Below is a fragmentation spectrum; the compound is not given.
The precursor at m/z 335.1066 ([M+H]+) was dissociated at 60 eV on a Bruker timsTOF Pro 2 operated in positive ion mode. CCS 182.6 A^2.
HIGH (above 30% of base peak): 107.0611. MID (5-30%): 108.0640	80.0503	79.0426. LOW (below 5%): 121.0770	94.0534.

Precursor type [M+H]+; M(neutral) = 335.1066 - 1.0073 = 334.0993 Da.
Mass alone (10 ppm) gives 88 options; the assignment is C16H18N2O4S, error +1.8 ppm, RDBE 9.
Observed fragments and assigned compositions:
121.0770 C7H9N2+, loss of C9H10O4S
107.0611 C6H7N2+, loss of C10H12O4S
80.0503 C5H6N+, loss of C11H13NO4S
79.0426 C5H5N+, loss of C11H14NO4S
Structural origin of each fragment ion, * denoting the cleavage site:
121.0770 *N(CC)c1ccncc1
107.0611 *CN(*)c1ccncc1
80.0503 *c1ccncc1
79.0426 *c1ccncc1
Top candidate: ethyl 4-[ethyl(pyridin-4-yl)sulfamoyl]benzoate, C16H18N2O4S, SMILES S(=O)(=O)(c1ccc(C(=O)OCC)cc1)N(CC)c1ccncc1
